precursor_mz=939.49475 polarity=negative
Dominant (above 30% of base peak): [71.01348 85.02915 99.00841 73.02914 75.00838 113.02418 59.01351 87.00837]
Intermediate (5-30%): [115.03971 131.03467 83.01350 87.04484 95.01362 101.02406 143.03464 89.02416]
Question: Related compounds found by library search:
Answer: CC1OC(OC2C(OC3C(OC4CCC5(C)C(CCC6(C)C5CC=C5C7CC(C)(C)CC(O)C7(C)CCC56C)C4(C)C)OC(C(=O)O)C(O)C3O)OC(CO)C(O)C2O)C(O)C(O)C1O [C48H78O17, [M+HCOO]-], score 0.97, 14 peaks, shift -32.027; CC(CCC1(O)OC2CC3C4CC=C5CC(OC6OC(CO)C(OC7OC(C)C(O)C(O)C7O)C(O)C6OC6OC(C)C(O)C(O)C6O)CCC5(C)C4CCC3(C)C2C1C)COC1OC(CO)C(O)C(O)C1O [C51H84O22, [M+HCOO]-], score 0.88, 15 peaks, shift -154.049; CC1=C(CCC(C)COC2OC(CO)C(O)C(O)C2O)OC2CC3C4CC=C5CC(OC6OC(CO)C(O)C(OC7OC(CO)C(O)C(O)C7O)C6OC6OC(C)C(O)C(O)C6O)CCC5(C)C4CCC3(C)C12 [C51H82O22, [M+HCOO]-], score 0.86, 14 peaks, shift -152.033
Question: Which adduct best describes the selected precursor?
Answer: [M+HCOO]-
Question: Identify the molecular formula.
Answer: C47H74O16
Question: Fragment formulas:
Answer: 113.02418 C5H5O3-; 99.00841 C4H3O3-; 87.00837 C3H3O3-; 85.02915 C4H5O2-; 75.00838 C2H3O3-; 73.02914 C3H5O2-; 71.01348 C3H3O2-; 59.01351 C2H3O2-
Question: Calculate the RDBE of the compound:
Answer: 11
Question: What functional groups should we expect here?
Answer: carboxylic acid; alcohol; glycoside
Question: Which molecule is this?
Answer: challenge-149
Question: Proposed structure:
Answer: CC1OC(OC2C(O)C(C(=O)O)OC(OC3CCC4(C)C(CCC5(C)C4C=CC4=C6CC(C)(C)CC(O)C6(C)CCC45C)C3(C)C)C2OC2OCC(O)C(O)C2O)C(O)C(O)C1O
Question: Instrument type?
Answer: Orbitrap ID-X
Question: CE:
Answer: stepped or merged NCE 15/20/60
